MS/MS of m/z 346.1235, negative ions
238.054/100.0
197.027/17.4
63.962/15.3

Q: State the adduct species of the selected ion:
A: [M-H]-
Q: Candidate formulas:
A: C11H20F3N3O6 (+1.0 ppm), C17H21N3O3S (+1.2 ppm), C14H25ClF3NOS (+3.0 ppm), C13H20F2N5O2P (-4.3 ppm), C14H20ClF2N5O (-4.8 ppm); 37 CHNOPSFCl formulas within 5 ppm
Q: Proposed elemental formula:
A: C17H21N3O3S
Q: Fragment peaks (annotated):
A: 238.054 C11H12NO3S-, 197.027 C9H9O3S-, 63.962 O2S-
Q: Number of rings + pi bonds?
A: 9
Q: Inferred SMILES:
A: C1(NS(=O)(=O)c2ccc3c(c2)CC(C)O3)CC(Cn2cccn2)C1
Q: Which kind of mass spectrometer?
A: Orbitrap ID-X
Q: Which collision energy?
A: NCE 45%
